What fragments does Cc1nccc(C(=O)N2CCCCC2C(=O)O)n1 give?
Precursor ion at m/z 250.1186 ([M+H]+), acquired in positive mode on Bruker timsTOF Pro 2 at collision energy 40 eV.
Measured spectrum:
- large: 95.061
- medium: 84.081; 94.053; 111.056
- small: 82.066; 123.056; 178.134
